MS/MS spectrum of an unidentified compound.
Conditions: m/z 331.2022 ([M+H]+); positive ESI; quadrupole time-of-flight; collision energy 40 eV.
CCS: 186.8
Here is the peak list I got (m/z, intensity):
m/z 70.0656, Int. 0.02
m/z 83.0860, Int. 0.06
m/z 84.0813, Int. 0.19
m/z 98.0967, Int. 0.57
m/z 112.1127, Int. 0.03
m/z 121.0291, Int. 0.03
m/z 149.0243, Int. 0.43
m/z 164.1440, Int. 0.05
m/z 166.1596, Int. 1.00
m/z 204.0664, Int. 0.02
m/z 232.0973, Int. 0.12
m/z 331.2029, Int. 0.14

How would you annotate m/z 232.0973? C13H14NO3+. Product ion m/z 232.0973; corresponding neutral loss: C6H13N. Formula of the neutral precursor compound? C19H26N2O3. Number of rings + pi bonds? 8. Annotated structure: O=C(O)c1ccc(C(=O)NC2CCN(CC3CCCC3)CC2)cc1.
